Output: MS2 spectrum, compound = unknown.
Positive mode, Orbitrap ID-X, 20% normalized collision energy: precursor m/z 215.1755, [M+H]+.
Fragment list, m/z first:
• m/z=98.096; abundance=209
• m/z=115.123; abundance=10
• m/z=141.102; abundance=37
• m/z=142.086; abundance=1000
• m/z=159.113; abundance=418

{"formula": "C11H22N2O2", "groups": "primary amine; carbamate; piperidine", "smiles": "C1CN(C(=O)OC(C)(C)C)CCC1CN"}
